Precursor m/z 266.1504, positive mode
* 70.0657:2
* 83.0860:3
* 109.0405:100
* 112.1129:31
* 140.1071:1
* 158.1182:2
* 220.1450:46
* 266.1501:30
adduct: [M+H]+
candidate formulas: C13H19N3O3 (+1.8 ppm), C10H20FN3O4 (-2.5 ppm), C11H24NO4P (-4.4 ppm), C7H20N7O2P (+5.7 ppm), C13H19F4N (-8.4 ppm); 10 CHNOPSFCl formulas within 10 ppm
formula: C13H19N3O3
precursor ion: C13H20N3O3+
fragments: 220.1450 C12H18N3O+; 112.1129 C7H14N+; 109.0405 C5H5N2O+
neutral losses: CH2O2 (formic acid (or H2O + CO)) to 220.1450
smiles: Cc1cc(C(=O)N2CCC(C(=O)O)(C(C)C)C2)n[nH]1
instrument: Bruker timsTOF Pro 2
collision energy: stepped 20/40/60 eV
ccs: 159.9
